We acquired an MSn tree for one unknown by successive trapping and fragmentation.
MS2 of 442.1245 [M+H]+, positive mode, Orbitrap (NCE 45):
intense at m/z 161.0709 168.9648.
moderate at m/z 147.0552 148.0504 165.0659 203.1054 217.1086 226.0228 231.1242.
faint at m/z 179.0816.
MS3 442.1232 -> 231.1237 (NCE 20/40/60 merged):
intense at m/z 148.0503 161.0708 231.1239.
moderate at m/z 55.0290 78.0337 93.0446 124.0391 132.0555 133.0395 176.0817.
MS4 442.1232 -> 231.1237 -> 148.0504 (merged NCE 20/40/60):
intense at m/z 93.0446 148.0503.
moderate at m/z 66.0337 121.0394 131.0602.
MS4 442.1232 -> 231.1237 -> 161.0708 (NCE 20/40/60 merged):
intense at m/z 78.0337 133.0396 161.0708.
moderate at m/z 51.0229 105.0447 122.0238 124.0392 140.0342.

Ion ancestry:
C21H25BrN5O+ -(C9H10BrN)-> C12H15N4O+ -(C5H9N)-> C7H6N3O+
Formula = C21H24BrN5O
Smiles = CCc1noc(-c2cccnc2N2CCCN(Cc3ccc(Br)cc3)CC2)n1
Name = 1-[(4-BROMOPHENYL)METHYL]-4-[3-(3-ETHYL-1,2,4-OXADIAZOL-5-YL)PYRIDIN-2-YL]-1,4-DIAZEPANE
